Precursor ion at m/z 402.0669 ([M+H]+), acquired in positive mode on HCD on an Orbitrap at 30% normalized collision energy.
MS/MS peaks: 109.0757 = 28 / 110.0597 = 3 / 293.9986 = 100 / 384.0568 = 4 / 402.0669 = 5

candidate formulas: C14H17Cl2N7OS (+1.0 ppm), C19H16ClN3O3S (-1.2 ppm), C14H13F2N5O5S (-2.3 ppm), C12H18ClF5NO4P (+3.5 ppm), C18H13F2N5S2 (+3.9 ppm); 103 CHNOPSFCl formulas within 5 ppm
formula: C19H16ClN3O3S
smiles: O=C(NCc1ccccn1)c1ccc(NS(=O)(=O)c2cccc(Cl)c2)cc1
